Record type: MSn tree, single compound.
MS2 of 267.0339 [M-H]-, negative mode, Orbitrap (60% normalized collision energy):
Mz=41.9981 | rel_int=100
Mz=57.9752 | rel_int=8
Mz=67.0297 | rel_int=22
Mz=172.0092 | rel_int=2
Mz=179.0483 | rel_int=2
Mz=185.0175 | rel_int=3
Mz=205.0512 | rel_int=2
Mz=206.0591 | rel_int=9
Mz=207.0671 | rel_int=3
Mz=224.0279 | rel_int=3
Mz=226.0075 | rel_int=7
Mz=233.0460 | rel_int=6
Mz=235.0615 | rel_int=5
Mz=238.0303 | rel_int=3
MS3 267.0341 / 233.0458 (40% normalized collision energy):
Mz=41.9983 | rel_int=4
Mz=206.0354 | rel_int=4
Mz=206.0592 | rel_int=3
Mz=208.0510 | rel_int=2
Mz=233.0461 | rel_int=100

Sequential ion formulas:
C13H7N4OS-, minus H2S gives C13H5N4O-
Q: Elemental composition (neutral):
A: C13H8N4OS
Q: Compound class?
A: Organoheterocyclic compounds / Benzothiazoles
Q: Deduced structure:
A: O=C1Nc2ccc3ncsc3c2C1=Cc1cnc[nH]1
